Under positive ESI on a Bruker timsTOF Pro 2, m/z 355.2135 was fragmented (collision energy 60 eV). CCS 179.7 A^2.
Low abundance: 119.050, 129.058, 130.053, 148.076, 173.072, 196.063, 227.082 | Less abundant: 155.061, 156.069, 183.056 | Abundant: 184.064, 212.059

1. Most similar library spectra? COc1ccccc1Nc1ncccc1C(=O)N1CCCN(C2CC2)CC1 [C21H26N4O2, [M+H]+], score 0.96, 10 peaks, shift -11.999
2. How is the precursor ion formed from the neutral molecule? [M+H]+
3. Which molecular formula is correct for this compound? C20H26N4O2
4. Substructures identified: amide; methoxy; secondary amine; aniline nitrogen; benzene ring; pyridine; piperidine
5. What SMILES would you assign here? C1CCN(C(=O)c2cccnc2Nc2ccccc2OC)CC1CNC
